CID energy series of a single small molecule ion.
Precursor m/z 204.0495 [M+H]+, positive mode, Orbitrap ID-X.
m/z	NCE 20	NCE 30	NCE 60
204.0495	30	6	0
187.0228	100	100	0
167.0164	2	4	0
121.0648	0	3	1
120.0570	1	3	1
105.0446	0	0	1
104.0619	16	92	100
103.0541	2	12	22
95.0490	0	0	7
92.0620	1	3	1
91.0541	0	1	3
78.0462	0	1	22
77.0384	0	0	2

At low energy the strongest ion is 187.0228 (C8H8FO2S+), but at high energy 104.0619 (C8H8+) outgrows it.
Q: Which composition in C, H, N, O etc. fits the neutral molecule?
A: C8H10FNO2S
Q: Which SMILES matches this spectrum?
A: c1cc(CCN)ccc1S(=O)(=O)F
